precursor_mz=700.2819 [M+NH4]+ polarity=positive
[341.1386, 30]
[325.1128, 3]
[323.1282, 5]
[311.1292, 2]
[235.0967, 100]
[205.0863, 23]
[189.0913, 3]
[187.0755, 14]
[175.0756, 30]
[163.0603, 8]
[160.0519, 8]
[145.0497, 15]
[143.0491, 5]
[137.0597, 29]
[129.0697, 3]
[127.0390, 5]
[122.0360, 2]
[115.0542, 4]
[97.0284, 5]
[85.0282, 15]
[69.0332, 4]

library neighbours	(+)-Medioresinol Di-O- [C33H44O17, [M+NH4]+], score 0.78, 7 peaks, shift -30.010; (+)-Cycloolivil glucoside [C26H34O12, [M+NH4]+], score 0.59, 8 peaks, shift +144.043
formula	C32H42O16
fragments	341.1386 C20H21O5+; 235.0967 C13H15O4+; 175.0756 C11H11O2+
class	Lignan glycosides
name	Pinoresinol diglucoside
smiles	COc1cc(C2OCC3C(c4ccc(OC5OC(CO)C(O)C(O)C5O)c(OC)c4)OCC23)ccc1OC1OC(CO)C(O)C(O)C1O
reported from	Eucommia ulmoides, Sedum sarmentosum, Eleutherococcus senticosus
instrument	Orbitrap ID-X
collision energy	stepped or merged NCE 15/20/60
